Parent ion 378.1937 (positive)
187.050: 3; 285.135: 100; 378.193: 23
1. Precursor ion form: [M+H]+
2. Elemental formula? C21H23N5O2
3. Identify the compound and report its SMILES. Cc1nnc(-c2cccc(C(=O)N3CCN(CCc4ccncc4)CC3)c2)o1
4. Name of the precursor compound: 1-[3-(5-methyl-1,3,4-oxadiazol-2-yl)benzoyl]-4-[2-(pyridin-4-yl)ethyl]piperazine
5. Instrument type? Bruker timsTOF Pro 2
6. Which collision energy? 20 eV
7. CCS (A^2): 183.8
